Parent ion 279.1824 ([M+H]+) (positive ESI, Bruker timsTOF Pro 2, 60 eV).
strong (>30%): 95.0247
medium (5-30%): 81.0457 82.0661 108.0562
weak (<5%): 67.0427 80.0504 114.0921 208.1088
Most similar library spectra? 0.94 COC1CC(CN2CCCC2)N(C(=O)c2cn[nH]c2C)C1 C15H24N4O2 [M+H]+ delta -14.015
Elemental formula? C14H22N4O2
Formula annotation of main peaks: 108.0562 C5H6N3+, 95.0247 C4H3N2O+, 82.0661 C5H8N+
2D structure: COC1CC(CN2CCCC2)N(C(=O)c2cn[nH]c2)C1
